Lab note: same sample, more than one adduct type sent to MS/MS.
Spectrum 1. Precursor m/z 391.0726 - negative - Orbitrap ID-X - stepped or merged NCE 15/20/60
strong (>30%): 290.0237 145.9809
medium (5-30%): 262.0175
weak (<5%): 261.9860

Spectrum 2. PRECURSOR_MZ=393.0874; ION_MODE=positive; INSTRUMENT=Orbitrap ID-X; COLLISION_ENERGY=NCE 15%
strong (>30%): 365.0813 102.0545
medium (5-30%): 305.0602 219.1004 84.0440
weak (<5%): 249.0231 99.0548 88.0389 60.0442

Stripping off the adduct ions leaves 392.0799 from 391.0726 as [M-H]-, 392.0801 from 393.0874 as [M+H]+.
Q: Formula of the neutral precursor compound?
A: C16H14ClFN6O3
Q: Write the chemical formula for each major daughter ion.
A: from the [M+H]+ precursor, 102.0545 C4H8NO2+, 84.0440 C4H6NO+
Q: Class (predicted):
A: Azoles / Tetrazoles
Q: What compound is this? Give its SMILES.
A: n1nn(CC(N)CC(=O)O)nc1-c1ccc(Oc2ncc(Cl)cc2F)cc1
